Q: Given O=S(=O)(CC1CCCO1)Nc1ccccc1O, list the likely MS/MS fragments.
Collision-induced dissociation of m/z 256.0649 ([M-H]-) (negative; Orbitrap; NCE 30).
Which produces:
large (30-100%)	63.9620 [O2S-]; 149.0272 [C5H9O3S-]
medium (5-30%)	64.9698 [HO2S-]
small (0-5%)	107.0373 [C6H5NO-]
